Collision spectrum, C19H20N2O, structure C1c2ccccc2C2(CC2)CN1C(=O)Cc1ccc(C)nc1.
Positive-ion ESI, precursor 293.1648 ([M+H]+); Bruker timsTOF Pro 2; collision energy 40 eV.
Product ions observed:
293.1650 15
163.0870 2
160.1117 4
158.0967 39
143.0859 4
143.0733 6
134.0606 100
131.0859 4
130.0657 9
129.0697 3
128.0621 4
108.0812 91
107.0733 56
106.0653 15
93.0576 3
92.0496 3
79.0545 4
77.0391 4
Ion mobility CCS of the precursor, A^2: 176.7
